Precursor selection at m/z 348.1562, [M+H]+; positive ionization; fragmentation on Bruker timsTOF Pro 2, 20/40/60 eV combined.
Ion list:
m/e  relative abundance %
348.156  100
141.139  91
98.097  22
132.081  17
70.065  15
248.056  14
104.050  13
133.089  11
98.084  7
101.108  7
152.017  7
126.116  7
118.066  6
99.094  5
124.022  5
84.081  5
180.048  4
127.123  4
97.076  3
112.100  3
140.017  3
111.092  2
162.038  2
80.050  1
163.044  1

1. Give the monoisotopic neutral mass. 347.1479
2. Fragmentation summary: 248.056 C10H12F2NO2S+, 141.139 C8H17N2+, 133.089 C9H11N+, 132.081 C9H10N+, 104.050 C7H6N+, 98.097 C6H12N+, 98.084 C5H10N2+, 70.065 C4H8N+
3. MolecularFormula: C15H23F2N3O2S
4. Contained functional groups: tertiary amine; aniline nitrogen; benzene ring; piperazine
5. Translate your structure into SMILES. CC(CNc1ccccc1S(=O)(=O)C(F)F)N1CCN(C)CC1
